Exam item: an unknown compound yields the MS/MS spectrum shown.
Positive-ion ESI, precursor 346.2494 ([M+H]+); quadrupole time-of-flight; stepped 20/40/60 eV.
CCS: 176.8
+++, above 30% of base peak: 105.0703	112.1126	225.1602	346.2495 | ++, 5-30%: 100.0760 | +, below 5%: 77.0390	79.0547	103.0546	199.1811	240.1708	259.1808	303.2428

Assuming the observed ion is [M+H]+, M is 346.2494 - 1.0073 = 345.2421 Da.
10 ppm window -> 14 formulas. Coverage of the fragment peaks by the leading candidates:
C20H31N3O2 +1.4 ppm, 98%
C13H28FN9O +5.9 ppm, 82%
C16H27N9 +9.2 ppm, 75%
Fragment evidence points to C20H31N3O2; deviation +1.4 ppm, 7 rings plus double bonds.
Sub-formulas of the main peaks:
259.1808 C16H23N2O+, loss of morpholine (C4H9NO)
225.1602 C12H21N2O2+, loss of C8H11N
112.1126 C7H14N+, loss of C13H18N2O2
105.0703 C8H9+, loss of C12H23N3O2
100.0760 C5H10NO+, loss of C15H22N2O; methylene-morpholinium
79.0547 C6H7+, loss of C14H25N3O2
77.0390 C6H5+, loss of C14H27N3O2; phenyl
Fragment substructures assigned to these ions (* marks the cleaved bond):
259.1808 *CCC1CCN(C(=O)NCc2ccccc2C)CC1
225.1602 *C(=O)N1CCC(CCN2CCOCC2)CC1
112.1126 *CCC1CCN(*)CC1
105.0703 *Cc1ccccc1C
The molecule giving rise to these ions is C(=O)(NCc1ccccc1C)N1CCC(CCN2CCOCC2)CC1 (C20H31N3O2).
